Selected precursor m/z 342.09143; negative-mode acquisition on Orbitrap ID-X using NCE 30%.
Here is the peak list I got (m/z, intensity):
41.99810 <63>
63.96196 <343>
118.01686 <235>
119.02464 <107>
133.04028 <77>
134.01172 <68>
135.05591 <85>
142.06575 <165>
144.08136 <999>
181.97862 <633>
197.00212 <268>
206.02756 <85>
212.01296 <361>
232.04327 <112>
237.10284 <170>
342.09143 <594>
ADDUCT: [M-H]-
PRECURSOR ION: C17H16N3O3S-
FRAGMENTS: 212.01296 C7H6N3O3S-, 197.00212 C7H5N2O3S-, 181.97862 C6H2N2O3S-, 144.08136 C10H10N-, 135.05591 C7H7N2O-, 119.02464 C6H3N2O-, 118.01686 C6H2N2O-, 63.96196 O2S-
FORMULA: C17H17N3O3S
GROUPS: sulfonamide; benzene ring; pyridine
SMILES: O=S(=O)(NC1CCc2cc(C)ccc21)c1cnc2onc(C)c2c1
